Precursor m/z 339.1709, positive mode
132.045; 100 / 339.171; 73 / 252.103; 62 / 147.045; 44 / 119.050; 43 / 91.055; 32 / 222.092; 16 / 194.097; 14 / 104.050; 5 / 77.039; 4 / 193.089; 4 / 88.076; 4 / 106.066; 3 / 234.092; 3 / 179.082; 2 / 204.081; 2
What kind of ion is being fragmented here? [M+H]+
State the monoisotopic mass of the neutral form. 338.1630
Which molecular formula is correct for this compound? C20H22N2O3
Give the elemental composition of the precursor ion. C20H23N2O3+
Top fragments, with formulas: 252.103 C16H14NO2+, 147.045 C9H7O2+, 132.045 C8H6NO+, 119.050 C8H7O+, 91.055 C7H7+
Please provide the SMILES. O=C(Nc1ccccc1CN1CCOCC1)c1ccc2c(c1)COC2
Name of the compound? N-{2-[(morpholin-4-yl)methyl]phenyl}-1,3-dihydro-2-benzofuran-5-carboxamide
Instrument: Bruker timsTOF Pro 2
Which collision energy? 20/40/60 eV combined
CCS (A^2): 184.4
